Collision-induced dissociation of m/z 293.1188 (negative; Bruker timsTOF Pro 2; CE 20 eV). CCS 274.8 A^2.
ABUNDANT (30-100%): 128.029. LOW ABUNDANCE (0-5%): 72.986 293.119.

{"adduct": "[M-H]-", "candidate_formulas": "C12H18N6OS (-0.7 ppm), C14H19ClN4O (+4.5 ppm), C14H27ClS2 (+6.1 ppm), C12H23O6P (+9.7 ppm); 33 CHNOPSFCl formulas within 10 ppm", "formula": "C12H18N6OS", "fragments": "128.029 C4H6N3S-", "smiles": "CCc1nnc(NC(=O)Nc2c(C)nn(CC)c2C)s1", "name": "3-(5-ethyl-1,3,4-thiadiazol-2-yl)-1-(1-ethyl-3,5-dimethyl-1H-pyrazol-4-yl)urea"}
